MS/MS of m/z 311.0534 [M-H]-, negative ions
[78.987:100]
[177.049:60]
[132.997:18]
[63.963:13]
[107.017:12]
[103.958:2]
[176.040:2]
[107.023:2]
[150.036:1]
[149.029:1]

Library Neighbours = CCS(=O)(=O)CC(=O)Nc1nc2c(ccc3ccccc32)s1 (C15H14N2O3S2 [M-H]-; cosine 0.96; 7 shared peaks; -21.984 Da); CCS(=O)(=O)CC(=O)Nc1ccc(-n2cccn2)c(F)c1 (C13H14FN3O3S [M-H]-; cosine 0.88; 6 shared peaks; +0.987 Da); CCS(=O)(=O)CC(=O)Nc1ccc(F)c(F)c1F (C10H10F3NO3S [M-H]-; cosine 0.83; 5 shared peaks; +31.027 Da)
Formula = C13H16N2O3S2
Fragments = 177.049 C9H9N2S-, 132.997 C4H5O3S-, 107.017 C3H7O2S-, 78.987 CH3O2S-, 63.963 O2S-
Groups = amide, sulfone, benzene ring, thiazole
Smiles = CCS(=O)(=O)CC(=O)Nc1nc2c(C)ccc(C)c2s1
Name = N-(4,7-dimethyl-1,3-benzothiazol-2-yl)-2-(ethanesulfonyl)acetamide
Instrument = Bruker timsTOF Pro 2
Collision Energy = 40 eV
Ccs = 172.7
